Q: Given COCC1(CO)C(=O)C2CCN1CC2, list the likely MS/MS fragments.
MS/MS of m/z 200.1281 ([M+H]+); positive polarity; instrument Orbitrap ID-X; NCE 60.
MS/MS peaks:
{"mass": [55.054,67.054,82.065,84.081,94.065,96.081,108.081,110.060,110.096,120.081,122.096,138.091],
 "intensity": [258,141,269,208,124,170,171,211,157,273,105,1000]}
